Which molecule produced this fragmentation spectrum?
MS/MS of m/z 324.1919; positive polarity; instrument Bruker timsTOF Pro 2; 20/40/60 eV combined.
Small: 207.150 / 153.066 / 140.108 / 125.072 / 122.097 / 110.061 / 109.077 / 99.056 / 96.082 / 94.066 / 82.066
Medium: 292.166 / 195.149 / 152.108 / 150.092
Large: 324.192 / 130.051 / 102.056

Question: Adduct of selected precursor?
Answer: [M+H]+
Question: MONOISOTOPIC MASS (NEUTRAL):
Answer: 323.1845
Question: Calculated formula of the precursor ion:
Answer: C16H26N3O4+
Question: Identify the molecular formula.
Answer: C16H25N3O4
Question: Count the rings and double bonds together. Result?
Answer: 6
Question: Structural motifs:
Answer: amide; lactam; methoxy; carbamate; piperidine
Question: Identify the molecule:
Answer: methyl N-[2-(1-cyclopropyl-2-oxo-decahydro-1,6-naphthyridin-6-yl)-2-oxoethyl]-N-methylcarbamate
Question: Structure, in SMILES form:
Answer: COC(=O)N(C)CC(=O)N1CCC2C(CCC(=O)N2C2CC2)C1
